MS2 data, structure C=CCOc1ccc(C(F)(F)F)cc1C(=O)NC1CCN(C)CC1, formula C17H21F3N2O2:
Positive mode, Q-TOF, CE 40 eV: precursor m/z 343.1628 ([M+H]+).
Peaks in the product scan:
HIGH [over 30%]: [98.0973 [C6H12N+], 201.0168 [C9H4F3O2+], 96.0816 [C6H10N+], 97.0894 [C6H11N+], 229.0487 [C11H8F3O2+]]
MID [5 to 30%]: [165.0517, 201.0529 [C10H8F3O+], 173.0577 [C9H8F3+]]
CCS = 181.4
